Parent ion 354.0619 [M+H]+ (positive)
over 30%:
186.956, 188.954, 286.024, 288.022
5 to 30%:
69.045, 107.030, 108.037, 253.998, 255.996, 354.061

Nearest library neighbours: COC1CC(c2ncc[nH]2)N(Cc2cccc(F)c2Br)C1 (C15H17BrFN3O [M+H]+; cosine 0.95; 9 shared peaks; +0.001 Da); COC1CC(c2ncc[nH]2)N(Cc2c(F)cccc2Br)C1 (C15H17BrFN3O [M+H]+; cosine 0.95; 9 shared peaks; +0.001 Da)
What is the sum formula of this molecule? C15H17BrFN3O
Which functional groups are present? methoxy; tertiary amine; benzene ring; pyrrolidine; imidazole; aryl fluoride; aryl bromide
Tentative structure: COC1CC(c2ncc[nH]2)N(Cc2cccc(Br)c2F)C1
Instrument: Bruker timsTOF Pro 2
Which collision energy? stepped 20/40/60 eV
Collision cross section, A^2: 167.6
